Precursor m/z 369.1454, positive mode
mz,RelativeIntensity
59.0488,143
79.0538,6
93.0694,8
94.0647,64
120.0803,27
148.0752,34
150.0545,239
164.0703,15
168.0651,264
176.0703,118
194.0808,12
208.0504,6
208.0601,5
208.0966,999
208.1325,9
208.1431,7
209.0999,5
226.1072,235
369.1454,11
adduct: [M+H]+
formula: C20H20N2O5
fragments: 208.0966 C11H14NO3+, 176.0703 C10H10NO2+, 150.0545 C8H8NO2+, 148.0752 C9H10NO+, 94.0647 C6H8N+, 59.0488 C3H7O+
groups: amide; methoxy; benzene ring; pyridine
name: 1-(2-methoxyethyl)-4,6-dimethyl-2-oxo-N-(4-oxo-4H-chromen-6-yl)-1,2-dihydro-3-pyridinecarboxamide
smiles: COCCn1c(C)cc(C)c(C(=O)Nc2ccc3occc(=O)c3c2)c1=O
instrument: Orbitrap ID-X
collision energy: stepped or merged NCE 15/20/60
